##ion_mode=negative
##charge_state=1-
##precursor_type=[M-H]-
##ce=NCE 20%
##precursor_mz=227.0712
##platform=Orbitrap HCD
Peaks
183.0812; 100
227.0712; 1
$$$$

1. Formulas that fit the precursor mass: C14H12O3 (-0.7 ppm), C6H14ClFN4O2 (-2.0 ppm), C9H12F4O2 (+5.0 ppm); 11 CHNOPSFCl formulas within 5 ppm
2. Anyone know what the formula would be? C14H12O3
3. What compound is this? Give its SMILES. O=C(O)C1COc2ccc3ccccc3c2C1
